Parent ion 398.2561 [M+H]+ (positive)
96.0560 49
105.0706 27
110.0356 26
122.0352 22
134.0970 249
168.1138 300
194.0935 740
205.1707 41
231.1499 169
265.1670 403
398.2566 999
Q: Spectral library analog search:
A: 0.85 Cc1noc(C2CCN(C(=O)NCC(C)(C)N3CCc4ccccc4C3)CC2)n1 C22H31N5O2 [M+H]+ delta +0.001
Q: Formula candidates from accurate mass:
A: C22H31N5O2 (+2.6 ppm), C18H37ClFN3O3 (-4.8 ppm), C15H36FN7S2 (+7.7 ppm); 36 CHNOPSFCl formulas within 10 ppm
Q: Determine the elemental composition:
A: C22H31N5O2
Q: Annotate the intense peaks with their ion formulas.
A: 265.1670 C13H21N4O2+; 194.0935 C9H12N3O2+; 168.1138 C8H14N3O+
Q: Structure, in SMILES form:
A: CC(C)(CNC(=O)Nc1ccnn1CC1CCOC1)N1CCc2ccccc2C1
Q: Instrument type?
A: Bruker timsTOF Pro 2
Q: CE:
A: stepped 20/40/60 eV
Q: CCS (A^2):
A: 192.8
